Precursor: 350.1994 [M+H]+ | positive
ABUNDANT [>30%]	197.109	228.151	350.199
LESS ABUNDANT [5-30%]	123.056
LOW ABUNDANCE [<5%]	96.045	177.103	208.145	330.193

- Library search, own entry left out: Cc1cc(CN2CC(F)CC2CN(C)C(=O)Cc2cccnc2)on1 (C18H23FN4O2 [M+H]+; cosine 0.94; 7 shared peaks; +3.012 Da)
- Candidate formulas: C17H24FN5O2 (+2.1 ppm), C12H25ClFN9 (+4.5 ppm), C12H22F3N9 (-8.3 ppm), C15H32N3O2PS (-9.1 ppm), C19H27NO5 (+9.2 ppm); 30 CHNOPSFCl formulas within 10 ppm
- Formula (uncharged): C17H24FN5O2
- Precursor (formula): C17H25FN5O2+
- Which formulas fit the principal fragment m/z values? 228.151 C11H19FN3O+, 197.109 C10H14FN2O+, 123.056 C6H7N2O+
- Resolved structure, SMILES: Cc1cc(CN2CC(F)CC2CN(C)C(=O)Cc2cc(C)[nH]n2)on1
- Instrument: Bruker timsTOF Pro 2
- Energy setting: 20 eV
- Collision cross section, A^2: 179.2
